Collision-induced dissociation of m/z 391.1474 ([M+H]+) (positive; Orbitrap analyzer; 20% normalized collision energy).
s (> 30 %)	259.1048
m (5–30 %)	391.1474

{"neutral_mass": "390.1400", "candidate_formulas": "C15H18N8O5 (+0.3 ppm), C17H27ClF4OS (-1.5 ppm), C11H22F3N6O4P (+2.3 ppm); 70 CHNOPSFCl formulas within 5 ppm", "formula": "C15H18N8O5", "fragments": "259.1048 C10H11N8O+", "class": "Purine nucleosides", "smiles": "CNC(=O)c1cnn(-c2nc(N)c3ncn(C4OC(CO)C(O)C4O)c3n2)c1", "name": "Regadenoson"}
